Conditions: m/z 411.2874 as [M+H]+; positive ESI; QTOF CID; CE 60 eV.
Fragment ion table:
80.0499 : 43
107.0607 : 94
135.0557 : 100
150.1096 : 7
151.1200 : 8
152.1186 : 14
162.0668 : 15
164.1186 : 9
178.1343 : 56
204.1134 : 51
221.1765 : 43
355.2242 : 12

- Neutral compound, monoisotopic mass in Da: 410.2794
- Which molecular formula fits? C23H34N6O
- Propose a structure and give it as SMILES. CCC(C)n1ncc(C(=O)N2CCN(c3cc(C)nc(C(C)C)n3)CC2)c1C1CC1
